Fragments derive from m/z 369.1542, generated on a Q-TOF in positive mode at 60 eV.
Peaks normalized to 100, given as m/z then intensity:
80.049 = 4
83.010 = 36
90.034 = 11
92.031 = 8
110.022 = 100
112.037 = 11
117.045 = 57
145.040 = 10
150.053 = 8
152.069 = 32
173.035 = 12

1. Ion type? [M+H]+
2. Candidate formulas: C17H19F3N4O2 (+2.5 ppm), C11H24F4N4O3S (-9.8 ppm), C17H24F4O2S (+9.8 ppm); 88 CHNOPSFCl formulas within 10 ppm
3. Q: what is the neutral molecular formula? C17H19F3N4O2
4. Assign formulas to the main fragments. 173.035 C9H5N2O2+, 152.069 C6H9F3N+, 150.053 C6H7F3N+, 145.040 C8H5N2O+, 117.045 C7H5N2+, 112.037 C3H5F3N+, 110.022 C3H3F3N+, 83.010 C2H2F3+
5. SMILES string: CCN(C(=O)c1coc(-c2cccnc2)n1)C1CCN(CC(F)(F)F)C1
